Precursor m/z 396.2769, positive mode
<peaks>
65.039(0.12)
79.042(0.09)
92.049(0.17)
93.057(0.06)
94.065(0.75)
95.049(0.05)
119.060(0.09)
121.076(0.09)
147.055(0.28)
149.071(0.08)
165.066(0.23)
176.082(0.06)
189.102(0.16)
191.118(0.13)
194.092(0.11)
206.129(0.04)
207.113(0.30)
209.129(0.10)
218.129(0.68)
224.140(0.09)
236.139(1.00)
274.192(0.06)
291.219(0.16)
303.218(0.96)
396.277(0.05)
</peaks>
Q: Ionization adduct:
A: [M+H]+
Q: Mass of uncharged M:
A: 395.2685
Q: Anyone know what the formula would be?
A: C23H33N5O
Q: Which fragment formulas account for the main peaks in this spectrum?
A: 303.218 C17H27N4O+, 291.219 C16H27N4O+, 218.129 C12H16N3O+, 191.118 C11H15N2O+, 189.102 C11H13N2O+, 147.055 C8H7N2O+, 94.065 C6H8N+, 92.049 C6H6N+
Q: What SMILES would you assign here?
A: C1c2c(C(=O)N3CCCCC3)nn(CCC)c2CCC1NCCc1ccncc1
Q: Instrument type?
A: Orbitrap ID-X, MSn scans merged into one pseudo-MS2
Q: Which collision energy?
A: NCE 20/30/40/60 merged
